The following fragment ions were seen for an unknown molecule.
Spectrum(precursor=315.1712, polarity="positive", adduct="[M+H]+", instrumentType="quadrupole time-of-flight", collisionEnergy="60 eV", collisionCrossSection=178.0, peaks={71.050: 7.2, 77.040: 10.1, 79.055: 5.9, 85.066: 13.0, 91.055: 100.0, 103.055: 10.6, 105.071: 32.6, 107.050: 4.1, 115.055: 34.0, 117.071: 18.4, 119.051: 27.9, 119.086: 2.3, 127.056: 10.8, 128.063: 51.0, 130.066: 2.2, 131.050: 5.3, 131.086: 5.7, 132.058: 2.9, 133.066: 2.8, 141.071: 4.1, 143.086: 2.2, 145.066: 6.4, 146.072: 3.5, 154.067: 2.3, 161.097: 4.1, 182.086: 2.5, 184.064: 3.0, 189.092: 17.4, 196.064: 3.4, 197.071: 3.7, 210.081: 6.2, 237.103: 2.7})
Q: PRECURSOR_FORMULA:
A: C18H23N2O3+
Q: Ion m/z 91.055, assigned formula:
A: C7H7+
Q: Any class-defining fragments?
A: 91.055 = benzyl/tropylium, 77.040 = phenyl
Q: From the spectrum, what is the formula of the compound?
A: C18H22N2O3
Q: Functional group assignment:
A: methoxy; benzene ring
Q: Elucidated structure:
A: COC1(c2noc(-c3cccc(C4CCCOC4)c3)n2)CCC1
Q: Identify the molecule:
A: 3-(1-methoxycyclobutyl)-5-[3-(oxan-3-yl)phenyl]-1,2,4-oxadiazole
